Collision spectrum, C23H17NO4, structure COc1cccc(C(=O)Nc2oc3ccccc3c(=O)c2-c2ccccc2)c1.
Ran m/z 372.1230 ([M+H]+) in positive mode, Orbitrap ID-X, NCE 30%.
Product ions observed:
<pre>
135.044|100% C8H7O2+
239.070|15%
372.124|4% C23H18NO4+
</pre>
